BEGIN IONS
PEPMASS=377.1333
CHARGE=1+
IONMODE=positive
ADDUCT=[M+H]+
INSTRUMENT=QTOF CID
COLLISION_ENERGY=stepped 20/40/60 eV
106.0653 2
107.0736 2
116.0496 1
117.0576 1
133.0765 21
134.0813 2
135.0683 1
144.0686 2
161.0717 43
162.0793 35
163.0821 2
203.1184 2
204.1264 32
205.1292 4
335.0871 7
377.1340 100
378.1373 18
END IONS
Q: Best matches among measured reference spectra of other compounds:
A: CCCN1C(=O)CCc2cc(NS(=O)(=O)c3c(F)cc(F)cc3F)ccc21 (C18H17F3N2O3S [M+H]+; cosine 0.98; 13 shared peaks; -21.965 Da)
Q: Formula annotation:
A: C19H21FN2O3S
Q: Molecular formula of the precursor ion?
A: C19H22FN2O3S+
Q: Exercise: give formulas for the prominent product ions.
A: 335.0871 C16H16FN2O3S+, 162.0793 C9H10N2O+, 133.0765 C8H9N2+
Q: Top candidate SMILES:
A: CCCN1C(=O)CCc2cc(NS(=O)(=O)c3c(C)cccc3F)ccc21
Q: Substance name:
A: 2-fluoro-6-methyl-N-(2-oxo-1-propyl-1,2,3,4-tetrahydroquinolin-6-yl)benzene-1-sulfonamide
